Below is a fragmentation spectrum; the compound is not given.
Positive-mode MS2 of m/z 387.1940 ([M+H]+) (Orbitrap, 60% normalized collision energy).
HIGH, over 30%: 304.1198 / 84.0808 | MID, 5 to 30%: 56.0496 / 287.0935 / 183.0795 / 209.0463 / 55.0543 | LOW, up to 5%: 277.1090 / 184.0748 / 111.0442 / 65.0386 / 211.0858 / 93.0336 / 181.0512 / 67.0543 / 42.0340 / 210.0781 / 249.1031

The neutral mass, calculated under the [M+H]+ assumption, is 387.1940 - 1.0073 = 386.1867 Da.
Searched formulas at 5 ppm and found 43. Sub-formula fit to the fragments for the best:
C14H24ClFN10 +2.4 ppm, 97%
C22H22N6O +3.1 ppm, 99%
C14H23F5N6O +3.6 ppm, 96%
C18H27FN2O6 +3.6 ppm, 97%
Final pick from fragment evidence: C22H22N6O, at +3.1 ppm, RDBE 15.
Breaking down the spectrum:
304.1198 C17H14N5O+, loss of C5H9N
287.0935 C17H11N4O+, loss of C5H12N2
277.1090 C16H13N4O+, loss of C6H10N2
209.0463 C11H5N4O+, loss of C11H18N2
84.0808 C5H10N+, loss of C17H13N5O; tetrahydropyridinium (piperidine type)
56.0496 C3H6N+, loss of C19H17N5O
55.0543 C4H7+, loss of C18H16N6O
Classification: Benzene and substituted derivatives / Diphenylethers
Identification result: Btk inhibitor 1 (C22H22N6O) with SMILES Nc1ncnc2c1c(-c1ccc(Oc3ccccc3)cc1)nn2C1CCCNC1.
Similar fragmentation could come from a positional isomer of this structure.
